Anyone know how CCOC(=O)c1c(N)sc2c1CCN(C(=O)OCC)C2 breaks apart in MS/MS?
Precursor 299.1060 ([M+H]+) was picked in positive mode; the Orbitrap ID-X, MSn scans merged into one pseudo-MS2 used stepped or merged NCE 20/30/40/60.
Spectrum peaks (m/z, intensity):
intermediate: 97.0105	124.0214	136.0213	170.0267	181.0607	198.0581	225.0327	299.1064. dominant: 152.0162	181.0429	253.0642.
